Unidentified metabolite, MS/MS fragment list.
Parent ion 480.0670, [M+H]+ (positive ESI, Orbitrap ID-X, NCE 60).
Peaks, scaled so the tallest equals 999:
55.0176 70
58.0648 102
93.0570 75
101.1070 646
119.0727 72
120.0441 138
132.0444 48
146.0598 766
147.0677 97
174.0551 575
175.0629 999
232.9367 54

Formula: C21H23BrClN3O3
Groups: amide; tertiary amine; benzene ring; piperazine; aryl chloride; aryl bromide
Smiles: CC(Oc1ccc(Cl)cc1Br)C(=O)Nc1ccccc1C(=O)N1CCN(C)CC1
